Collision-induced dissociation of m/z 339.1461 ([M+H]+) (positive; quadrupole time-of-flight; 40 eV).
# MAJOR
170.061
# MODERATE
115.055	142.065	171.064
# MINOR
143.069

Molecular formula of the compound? C18H18N4O3. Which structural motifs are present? amide; benzene ring; pyridine; morpholine. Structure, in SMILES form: O1CCN(C(=O)c2cccc3ccc(C)nc23)CC1c1nnc(C)o1.
